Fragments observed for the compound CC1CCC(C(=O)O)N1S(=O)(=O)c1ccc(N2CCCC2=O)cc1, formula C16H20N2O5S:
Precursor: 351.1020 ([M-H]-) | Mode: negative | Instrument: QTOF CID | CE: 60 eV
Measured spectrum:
msms:
  160.0765: 999
  176.0701: 107
  224.0383: 56
CCS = 187.0
